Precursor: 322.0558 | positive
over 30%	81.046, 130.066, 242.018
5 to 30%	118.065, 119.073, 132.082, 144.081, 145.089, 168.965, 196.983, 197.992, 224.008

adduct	[M+H]+
formula	C14H16BrN3O
smiles	c1ccc(C2CN(Cc3c[nH]cn3)CCO2)c(Br)c1
instrument	Bruker timsTOF Pro 2
collision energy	40 eV
ccs	163.6
